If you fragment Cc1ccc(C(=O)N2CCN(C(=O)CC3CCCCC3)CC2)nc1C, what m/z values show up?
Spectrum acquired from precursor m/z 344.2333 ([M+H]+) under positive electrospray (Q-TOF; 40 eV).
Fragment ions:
{"Mz": [79.054, 97.102, 106.065, 133.076, 134.061, 177.103, 202.135, 220.145], "int": [45, 152, 617, 53, 171, 999, 269, 436]}
